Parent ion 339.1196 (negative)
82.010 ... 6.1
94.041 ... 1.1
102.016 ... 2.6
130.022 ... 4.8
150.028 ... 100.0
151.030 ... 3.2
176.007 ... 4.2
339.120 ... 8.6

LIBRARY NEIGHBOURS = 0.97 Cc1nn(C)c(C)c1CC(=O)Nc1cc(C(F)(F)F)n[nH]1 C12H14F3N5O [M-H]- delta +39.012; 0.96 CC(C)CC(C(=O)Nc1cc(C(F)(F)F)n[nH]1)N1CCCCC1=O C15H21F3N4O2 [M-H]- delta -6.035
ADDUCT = [M-H]-
FORMULA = C14H15F3N6O
FRAGMENTS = 176.007 C5HF3N3O-; 150.028 C4H3F3N3-; 130.022 C4H2F2N3-
SMILES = O=C(Nc1cc(C(F)(F)F)n[nH]1)C1CCN(c2cnccn2)CC1
INSTRUMENT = Bruker timsTOF Pro 2
COLLISION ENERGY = 40 eV
CCS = 178.0
